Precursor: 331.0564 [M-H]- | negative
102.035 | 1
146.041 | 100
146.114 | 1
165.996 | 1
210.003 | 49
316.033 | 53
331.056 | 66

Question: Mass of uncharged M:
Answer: 332.0631
Question: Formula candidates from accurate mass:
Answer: C16H13FN2O3S (+1.8 ppm), C12H22Cl2O4S (+6.3 ppm), C12H9FN8OS (+9.8 ppm); 100 CHNOPSFCl formulas within 10 ppm
Question: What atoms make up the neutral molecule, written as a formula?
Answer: C16H13FN2O3S
Question: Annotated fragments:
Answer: 316.033 C15H9FN2O3S-; 210.003 C9H5FNO2S-; 146.041 C9H5FN-
Question: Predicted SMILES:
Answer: COc1ccc(NS(=O)(=O)c2ccc(F)c3ncccc23)cc1
Question: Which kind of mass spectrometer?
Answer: Bruker timsTOF Pro 2
Question: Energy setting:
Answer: 20/40/60 eV combined
Question: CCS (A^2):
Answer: 172.1
